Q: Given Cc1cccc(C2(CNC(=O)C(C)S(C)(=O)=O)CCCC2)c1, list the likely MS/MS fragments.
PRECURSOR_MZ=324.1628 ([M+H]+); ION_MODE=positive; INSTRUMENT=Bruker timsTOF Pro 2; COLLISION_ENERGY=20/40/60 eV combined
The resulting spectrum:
# m/z|Height|label
77.0397|52|C6H5+
79.0551|68|C6H7+
81.0708|79|C6H9+
103.0551|56|C8H7+
105.0708|999|C8H9+
131.0861|28|C10H11+
135.0124|25|C4H7O3S+
152.0382|153|C4H10NO3S+
173.1331|185|C13H17+
324.1635|115|C17H26NO3S+
